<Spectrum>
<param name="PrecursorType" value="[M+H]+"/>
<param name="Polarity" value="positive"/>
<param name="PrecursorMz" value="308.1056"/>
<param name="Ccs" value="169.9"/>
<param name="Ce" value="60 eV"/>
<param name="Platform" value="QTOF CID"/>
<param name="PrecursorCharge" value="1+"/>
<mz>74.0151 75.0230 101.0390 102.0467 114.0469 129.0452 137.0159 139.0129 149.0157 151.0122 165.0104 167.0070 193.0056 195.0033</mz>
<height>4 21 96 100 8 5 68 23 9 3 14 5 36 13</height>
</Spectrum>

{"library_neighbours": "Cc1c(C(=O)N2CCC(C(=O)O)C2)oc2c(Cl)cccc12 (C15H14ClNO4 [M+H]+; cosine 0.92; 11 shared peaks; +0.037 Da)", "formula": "C16H18ClNO3", "fragments": "193.0056 C10H6ClO2+, 165.0104 C9H6ClO+, 137.0159 C8H6Cl+, 102.0467 C8H6+, 101.0390 C8H5+", "smiles": "Cc1c(C(=O)N2CC(C)OC(C)C2)oc2c(Cl)cccc12"}
